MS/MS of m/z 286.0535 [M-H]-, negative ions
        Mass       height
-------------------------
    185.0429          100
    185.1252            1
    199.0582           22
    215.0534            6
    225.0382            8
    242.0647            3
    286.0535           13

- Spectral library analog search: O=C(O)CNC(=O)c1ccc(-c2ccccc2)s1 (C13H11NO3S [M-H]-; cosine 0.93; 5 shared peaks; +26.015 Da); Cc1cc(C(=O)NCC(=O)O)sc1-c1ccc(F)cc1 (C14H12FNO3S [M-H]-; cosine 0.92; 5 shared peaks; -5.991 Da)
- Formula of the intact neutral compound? C15H13NO3S
- What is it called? 2-({4H,5H-naphtho[1,2-b]thiophen-2-yl}formamido)acetic acid
- Top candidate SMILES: O=C(O)CNC(=O)c1cc2c(s1)-c1ccccc1CC2
- Which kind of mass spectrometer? Bruker timsTOF Pro 2
- Energy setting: 20 eV
- CCS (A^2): 175.7
